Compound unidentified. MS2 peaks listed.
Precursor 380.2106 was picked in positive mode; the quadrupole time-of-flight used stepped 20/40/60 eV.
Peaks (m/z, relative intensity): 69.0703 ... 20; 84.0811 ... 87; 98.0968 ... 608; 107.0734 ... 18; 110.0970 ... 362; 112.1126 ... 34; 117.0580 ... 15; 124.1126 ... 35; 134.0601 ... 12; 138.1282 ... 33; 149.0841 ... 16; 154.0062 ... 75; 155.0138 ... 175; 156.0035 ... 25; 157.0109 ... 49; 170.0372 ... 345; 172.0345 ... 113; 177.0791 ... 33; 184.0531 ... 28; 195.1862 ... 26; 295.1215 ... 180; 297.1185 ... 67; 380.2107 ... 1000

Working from [M+H]+: M = 380.2106 - 1.0073 = 379.2033 Da.
Even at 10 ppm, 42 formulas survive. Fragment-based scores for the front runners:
C20H30ClN3O2 +1.8 ppm, 89%
C19H30N3O3P +2.2 ppm, 81%
C18H26FN5O3 +3.6 ppm, 82%
C12H27FN9O2P +6.3 ppm, 82%
C21H25N5O2 +6.6 ppm, 78%
The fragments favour C20H30ClN3O2 (+1.8 ppm; RDBE 7).
The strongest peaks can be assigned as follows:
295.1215 C15H20ClN2O2+, loss of piperidine (C5H11N)
170.0372 C8H9ClNO+, loss of C12H22N2O
154.0062 C7H5ClNO+, loss of C13H26N2O
124.1126 C8H14N+, loss of C12H17ClN2O2
110.0970 C7H12N+, loss of C13H19ClN2O2
98.0968 C6H12N+, loss of C14H19ClN2O2
84.0811 C5H10N+, loss of C15H21ClN2O2; tetrahydropyridinium (piperidine type)
Taken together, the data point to 2-{[1,4'-bipiperidin]-1'-yl}-N-(5-chloro-2-methoxyphenyl)propanamide (C20H30ClN3O2; c1c(Cl)ccc(OC)c1NC(=O)C(C)N1CCC(N2CCCCC2)CC1).
